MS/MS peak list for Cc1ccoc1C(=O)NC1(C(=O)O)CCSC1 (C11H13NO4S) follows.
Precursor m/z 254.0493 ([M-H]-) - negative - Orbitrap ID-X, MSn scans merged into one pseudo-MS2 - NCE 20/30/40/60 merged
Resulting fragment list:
mass_to_charge = { 41.0030, 41.9983, 51.0238, 55.0187, 63.0238, 66.0109, 79.0187, 81.0344, 123.0450, 164.0714, 210.0593, 254.0494 };
intensity = { 33, 4, 3, 65, 51, 3, 5, 94, 20, 100, 2, 6 };
